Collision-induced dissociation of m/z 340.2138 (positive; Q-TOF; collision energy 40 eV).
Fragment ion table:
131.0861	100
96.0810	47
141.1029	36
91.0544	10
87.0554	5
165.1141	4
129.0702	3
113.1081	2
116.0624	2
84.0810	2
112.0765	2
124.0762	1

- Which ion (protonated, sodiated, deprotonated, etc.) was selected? [M+H]+
- Candidate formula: C19H25N5O
- Enter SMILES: O=C(CN1CCCC1Cn1cncn1)NC1CCCc2ccccc21
